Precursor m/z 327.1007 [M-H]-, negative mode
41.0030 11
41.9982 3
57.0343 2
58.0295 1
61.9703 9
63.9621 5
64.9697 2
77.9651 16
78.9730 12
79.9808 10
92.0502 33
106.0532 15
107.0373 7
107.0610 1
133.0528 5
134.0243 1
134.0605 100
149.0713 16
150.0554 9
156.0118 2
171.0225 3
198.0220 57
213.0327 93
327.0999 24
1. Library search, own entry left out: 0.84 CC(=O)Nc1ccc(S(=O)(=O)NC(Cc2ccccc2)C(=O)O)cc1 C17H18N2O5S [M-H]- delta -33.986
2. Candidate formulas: C14H17FN2O6 (+2.8 ppm), C13H22ClFO6 (-2.8 ppm), C10H22ClN4O4P (+3.8 ppm), C14H20N2O5S (-4.0 ppm), C17H22ClFOS (+4.8 ppm); 36 CHNOPSFCl formulas within 5 ppm
3. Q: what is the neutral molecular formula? C14H20N2O5S
4. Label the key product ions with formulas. 213.0327 C8H9N2O3S-; 198.0220 C8H8NO3S-; 134.0605 C8H8NO-
5. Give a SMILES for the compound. CC(=O)Nc1ccc(S(=O)(=O)NC(CC(C)C)C(=O)O)cc1
6. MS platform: Orbitrap ID-X, MSn scans merged into one pseudo-MS2
7. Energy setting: NCE 20/30/40/60 merged
